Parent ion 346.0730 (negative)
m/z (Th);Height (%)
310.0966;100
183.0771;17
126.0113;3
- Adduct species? [M+Cl]-
- What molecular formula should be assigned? C14H18ClN3O3
- Annotate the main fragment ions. 310.0966 C14H17ClN3O3-; 183.0771 C8H11N2O3-; 126.0113 C6H5ClN-
- 2D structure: NC(=O)C1(O)CCCN(CC(=O)Nc2ccccc2Cl)C1
- Instrument: Orbitrap ID-X
- Energy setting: NCE 20
